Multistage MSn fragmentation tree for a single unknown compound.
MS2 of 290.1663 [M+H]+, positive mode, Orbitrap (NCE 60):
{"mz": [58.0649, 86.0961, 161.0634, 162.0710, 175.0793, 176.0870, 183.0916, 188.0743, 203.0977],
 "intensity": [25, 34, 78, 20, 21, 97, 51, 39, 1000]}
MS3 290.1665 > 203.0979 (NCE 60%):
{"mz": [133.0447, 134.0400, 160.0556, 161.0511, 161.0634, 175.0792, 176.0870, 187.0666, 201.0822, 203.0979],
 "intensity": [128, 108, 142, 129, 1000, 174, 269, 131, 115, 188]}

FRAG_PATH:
C16H21FN3O+ -(C4H9NO)-> C12H12FN2+
1. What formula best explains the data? C16H20FN3O
2. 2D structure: CCN(C)C(=O)C(C)Nc1cc(C)nc2ccc(F)cc12
